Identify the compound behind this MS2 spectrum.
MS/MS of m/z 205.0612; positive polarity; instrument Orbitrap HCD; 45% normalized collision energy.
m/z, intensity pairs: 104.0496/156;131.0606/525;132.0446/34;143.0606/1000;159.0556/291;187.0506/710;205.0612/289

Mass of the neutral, [M+H]+ basis: 205.0612 - 1.0073 = 204.0539 Da
We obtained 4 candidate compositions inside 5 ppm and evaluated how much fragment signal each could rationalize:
C10H8N2O3 +2.1 ppm, 100%
C5H11F3N2OS -2.4 ppm, 0%
C8H10F2N2S +3.2 ppm, 6%
C7H9FN2O4 -3.5 ppm, 0%
Peak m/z 143.0606 is consistent with C9H7N2+, a subformula of C10H8N2O3 but not of C8H10F2N2S.
Fragment-based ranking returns C10H8N2O3; error = +2.1 ppm, RDBE = 8.
Observed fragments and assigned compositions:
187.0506 C10H7N2O2+, loss of water (H2O)
159.0556 C9H7N2O+, loss of formic acid (or H2O + CO) (CH2O2)
143.0606 C9H7N2+, loss of CH2O3
131.0606 C8H7N2+, loss of C2H2O3
Each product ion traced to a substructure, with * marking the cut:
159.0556 *c1cc(-n2ccnc2)ccc1O
143.0606 *c1ccc(-n2ccnc2)cc1*
This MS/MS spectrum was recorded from O=C(O)c1cc(-n2ccnc2)ccc1O, which has the formula C10H8N2O3.
